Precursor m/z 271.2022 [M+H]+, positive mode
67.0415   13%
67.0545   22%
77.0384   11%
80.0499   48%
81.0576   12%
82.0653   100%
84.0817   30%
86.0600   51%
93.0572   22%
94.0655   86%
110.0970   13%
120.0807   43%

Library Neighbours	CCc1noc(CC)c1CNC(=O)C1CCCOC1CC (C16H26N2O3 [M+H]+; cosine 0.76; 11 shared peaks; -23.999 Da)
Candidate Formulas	C14H26N2O3 (+2.1 ppm), C12H23FN6 (-7.0 ppm), C7H23FN8O2 (+7.9 ppm), C14H26F4 (-7.9 ppm)
Formula	C14H26N2O3
Name	2-ethoxy-1-[(2S,4S)-4-methoxy-2-[(pyrrolidin-1-yl)methyl]pyrrolidin-1-yl]ethan-1-one
Smiles	CCOCC(=O)N1CC(OC)CC1CN1CCCC1
Instrument	Bruker timsTOF Pro 2
Collision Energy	60 eV
Ccs	163.7
